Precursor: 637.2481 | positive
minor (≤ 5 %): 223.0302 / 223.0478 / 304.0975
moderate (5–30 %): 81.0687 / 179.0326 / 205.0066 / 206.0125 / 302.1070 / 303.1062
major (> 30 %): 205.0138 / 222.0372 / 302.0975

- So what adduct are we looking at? [2M+H]+
- what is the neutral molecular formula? C17H19FN2OS
- Formula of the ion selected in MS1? C34H39F2N4O2S2+
- Formula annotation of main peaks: 222.0372 C14H8NS+; 179.0326 C10H8FS+; 81.0687 C6H9+
- Enter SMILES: NC1CCC(NC(=O)c2cc(-c3ccc(F)cc3)cs2)CC1
- Instrument: Bruker timsTOF Pro 2
- Energy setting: 60 eV
- Collision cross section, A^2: 276.9
